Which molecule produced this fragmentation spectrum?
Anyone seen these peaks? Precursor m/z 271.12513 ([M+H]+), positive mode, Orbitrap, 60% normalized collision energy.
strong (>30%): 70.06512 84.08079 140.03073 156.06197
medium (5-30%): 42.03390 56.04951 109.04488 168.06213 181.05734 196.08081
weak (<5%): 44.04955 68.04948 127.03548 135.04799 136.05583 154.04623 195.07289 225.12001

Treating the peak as [M+H]+ leaves a neutral of 271.12513 - 1.0073 = 270.1179 Da.
Against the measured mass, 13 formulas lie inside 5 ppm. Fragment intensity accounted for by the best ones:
C13H16F2N2O2 -0.5 ppm, 100%
C8H22N4O2S2 -2.1 ppm, 48%
C6H16F2N8S -3.0 ppm, 40%
The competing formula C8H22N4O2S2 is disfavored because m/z 109.04488, explained by C13H16F2N2O2 as C7H6F+, is not a subformula ion of it.
Top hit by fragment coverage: C13H16F2N2O2 [-0.5 ppm, RDBE 6]
MS2 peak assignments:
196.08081 C10H10F2N2+, loss of C3H7O2
168.06213 C9H8F2N+, loss of C4H9NO2
156.06197 C8H8F2N+, loss of C5H9NO2
140.03073 C7H4F2N+, loss of C6H13NO2
109.04488 C7H6F+, loss of C6H11FN2O2; fluorobenzyl
84.08079 C5H10N+, loss of C8H7F2NO2
70.06512 C4H8N+, loss of C9H9F2NO2
56.04951 C3H6N+, loss of C10H11F2NO2
42.03390 C2H4N+, loss of C11H13F2NO2
So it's CC(C(=O)O)N1CCN(c2cc(F)ccc2F)CC1, which fits C13H16F2N2O2.
